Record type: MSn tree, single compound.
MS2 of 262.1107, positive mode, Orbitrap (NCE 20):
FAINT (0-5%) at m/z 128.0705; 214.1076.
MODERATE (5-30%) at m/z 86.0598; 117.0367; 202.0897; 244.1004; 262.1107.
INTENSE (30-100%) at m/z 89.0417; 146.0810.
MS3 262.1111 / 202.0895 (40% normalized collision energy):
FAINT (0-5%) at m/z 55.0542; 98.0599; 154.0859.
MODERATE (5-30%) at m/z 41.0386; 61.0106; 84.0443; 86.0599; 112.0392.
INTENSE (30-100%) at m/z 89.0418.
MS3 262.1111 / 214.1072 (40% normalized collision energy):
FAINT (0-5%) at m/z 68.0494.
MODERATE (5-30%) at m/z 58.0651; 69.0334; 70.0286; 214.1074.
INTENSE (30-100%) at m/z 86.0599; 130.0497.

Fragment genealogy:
C11H20NO4S+, minus C2H4O2 gives C9H16NO2S+
C11H20NO4S+, minus CH4S gives C10H16NO4+
{"adduct": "[M+H]+", "formula": "C11H19NO4S", "smiles": "CSCC(C)C(=O)N1CCOCC1CC(=O)O"}
